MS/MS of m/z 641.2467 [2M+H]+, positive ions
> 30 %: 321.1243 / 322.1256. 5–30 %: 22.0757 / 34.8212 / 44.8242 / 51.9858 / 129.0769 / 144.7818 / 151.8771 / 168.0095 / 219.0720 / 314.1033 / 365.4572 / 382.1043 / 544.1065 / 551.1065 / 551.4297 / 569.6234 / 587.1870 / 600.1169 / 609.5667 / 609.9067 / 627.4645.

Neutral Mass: 320.1195
Formula: C16H20N2O3S
Smiles: Cc1noc(C)c1CCNS(=O)(=O)c1ccc2c(c1)CCC2
Instrument: Bruker timsTOF Pro 2
Collision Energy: 20 eV
Ccs: 236.2
